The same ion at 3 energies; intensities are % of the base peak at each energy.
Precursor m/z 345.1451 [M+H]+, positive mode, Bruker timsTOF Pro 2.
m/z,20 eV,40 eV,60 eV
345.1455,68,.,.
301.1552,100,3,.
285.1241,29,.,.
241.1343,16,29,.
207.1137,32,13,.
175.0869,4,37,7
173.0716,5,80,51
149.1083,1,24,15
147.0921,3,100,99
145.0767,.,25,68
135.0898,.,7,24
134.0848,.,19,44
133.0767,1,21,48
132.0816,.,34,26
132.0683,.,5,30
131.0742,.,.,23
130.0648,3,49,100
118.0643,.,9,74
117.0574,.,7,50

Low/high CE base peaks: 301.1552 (C17H21N2O3+) / 130.0648 (C9H8N+).
Fragment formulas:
301.1552 C17H21N2O3+; 285.1241 C16H17N2O3+; 241.1343 C15H17N2O+; 207.1137 C11H15N2O2+; 175.0869 C10H11N2O+; 173.0716 C10H9N2O+; 149.1083 C9H13N2+; 147.0921 C9H11N2+
Assigned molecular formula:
C18H20N2O5
Canonical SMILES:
COCC(=O)N1CCc2c(NC(=O)C3(C(=O)O)CC=CC3)cccc21
